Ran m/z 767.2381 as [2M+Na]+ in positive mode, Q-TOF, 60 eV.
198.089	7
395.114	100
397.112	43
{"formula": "C20H21ClN2O3", "rdbe": "11", "groups": "methoxy, urea, benzene ring, pyrrolidine, aryl chloride", "smiles": "COc1cccc(Cl)c1CNC(=O)N1CCC2(C1)OCc1ccccc12"}
